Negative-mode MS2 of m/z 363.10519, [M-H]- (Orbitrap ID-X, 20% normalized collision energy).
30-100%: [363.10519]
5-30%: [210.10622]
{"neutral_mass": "364.1125", "candidate_formulas": "C17H21ClN4OS (0.0 ppm), C23H13FN4 (+0.1 ppm), C11H22F2N2O7S (+2.4 ppm), C14H28Cl2FO3P (-3.4 ppm); 61 CHNOPSFCl formulas within 5 ppm", "formula": "C17H21ClN4OS", "groups": "tertiary amine, urea, benzene ring, thiazole, aryl chloride", "smiles": "c1ccc(NC(=O)N2CCCN(Cc3csc(C)n3)CC2)cc1Cl"}
